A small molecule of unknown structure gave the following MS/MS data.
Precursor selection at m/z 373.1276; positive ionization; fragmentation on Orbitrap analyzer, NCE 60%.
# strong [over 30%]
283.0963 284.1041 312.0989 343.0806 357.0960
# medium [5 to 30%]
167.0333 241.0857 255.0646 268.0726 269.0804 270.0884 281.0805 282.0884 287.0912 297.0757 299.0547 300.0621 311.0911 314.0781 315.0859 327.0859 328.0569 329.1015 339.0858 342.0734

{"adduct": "[M+H]+", "formula": "C20H20O7", "smiles": "COc1cc(OC)c2c(=O)cc(-c3cc(OC)c(OC)c(OC)c3)oc2c1", "name": "5,7,3',4',5'-Pentamethoxyflavone", "main_family": "Rutaceae"}
